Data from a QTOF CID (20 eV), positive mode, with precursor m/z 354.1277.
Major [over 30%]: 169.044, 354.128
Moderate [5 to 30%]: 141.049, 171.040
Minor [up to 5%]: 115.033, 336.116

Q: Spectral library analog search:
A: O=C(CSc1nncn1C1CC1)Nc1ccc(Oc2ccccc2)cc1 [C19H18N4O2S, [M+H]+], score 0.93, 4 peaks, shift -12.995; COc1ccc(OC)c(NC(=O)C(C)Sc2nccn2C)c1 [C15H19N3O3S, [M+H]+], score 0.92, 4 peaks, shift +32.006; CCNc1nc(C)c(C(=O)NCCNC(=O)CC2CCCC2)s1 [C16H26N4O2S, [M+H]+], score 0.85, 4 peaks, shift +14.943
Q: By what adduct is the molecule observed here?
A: [M+H]+
Q: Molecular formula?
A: C19H19N3O2S
Q: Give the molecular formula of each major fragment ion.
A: 336.116 C19H18N3OS+; 169.044 C7H9N2OS+; 141.049 C6H9N2S+
Q: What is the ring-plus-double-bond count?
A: 12
Q: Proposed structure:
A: CC(Sc1nccn1C)C(=O)Nc1ccc(Oc2ccccc2)cc1
